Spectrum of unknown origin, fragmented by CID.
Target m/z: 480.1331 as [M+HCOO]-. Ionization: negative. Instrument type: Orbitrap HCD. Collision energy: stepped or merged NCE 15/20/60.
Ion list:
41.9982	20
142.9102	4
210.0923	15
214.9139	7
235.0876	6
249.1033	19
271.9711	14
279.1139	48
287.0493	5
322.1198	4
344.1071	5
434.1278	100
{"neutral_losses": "CH2O2 (formic acid from the adduct) to 434.1278", "formula": "C24H22ClN3O3", "smiles": "Cc1ccc(C(=O)Nc2ccc(C(=O)NCCNC(=O)c3ccccc3Cl)cc2)cc1"}
